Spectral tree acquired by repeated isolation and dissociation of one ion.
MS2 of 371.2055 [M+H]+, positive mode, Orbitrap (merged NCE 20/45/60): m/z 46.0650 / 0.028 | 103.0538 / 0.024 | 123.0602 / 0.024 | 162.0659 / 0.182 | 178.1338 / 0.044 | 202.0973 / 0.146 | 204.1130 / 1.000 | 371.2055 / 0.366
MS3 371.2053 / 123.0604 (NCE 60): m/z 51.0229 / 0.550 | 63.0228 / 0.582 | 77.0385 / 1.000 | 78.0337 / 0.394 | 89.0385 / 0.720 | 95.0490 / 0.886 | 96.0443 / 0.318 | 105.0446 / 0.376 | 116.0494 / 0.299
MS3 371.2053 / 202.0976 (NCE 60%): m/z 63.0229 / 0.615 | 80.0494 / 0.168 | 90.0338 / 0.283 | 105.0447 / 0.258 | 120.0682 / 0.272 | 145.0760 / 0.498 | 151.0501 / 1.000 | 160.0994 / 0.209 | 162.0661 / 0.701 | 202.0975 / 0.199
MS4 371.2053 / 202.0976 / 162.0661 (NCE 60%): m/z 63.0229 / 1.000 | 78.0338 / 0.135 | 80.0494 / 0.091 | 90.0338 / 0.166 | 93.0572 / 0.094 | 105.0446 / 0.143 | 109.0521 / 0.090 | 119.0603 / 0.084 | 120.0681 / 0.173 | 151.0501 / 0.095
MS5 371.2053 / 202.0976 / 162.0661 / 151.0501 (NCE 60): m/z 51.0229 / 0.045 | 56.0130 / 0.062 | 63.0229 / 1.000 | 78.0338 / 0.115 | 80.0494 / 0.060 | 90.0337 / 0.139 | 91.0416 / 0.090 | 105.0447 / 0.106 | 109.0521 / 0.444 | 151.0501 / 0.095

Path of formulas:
C18H26F3N4O+, minus C7H14F3N gives C11H12N3O+, minus C3H4 gives C8H8N3O+
Question: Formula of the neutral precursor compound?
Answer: C18H25F3N4O
Question: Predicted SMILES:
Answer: O=C(NCc1ccnc(N2CCCC2)c1)NC1CCC(C(F)(F)F)CC1
Question: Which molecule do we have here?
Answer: 1-{[2-(pyrrolidin-1-yl)pyridin-4-yl]methyl}-3-[4-(trifluoromethyl)cyclohexyl]urea
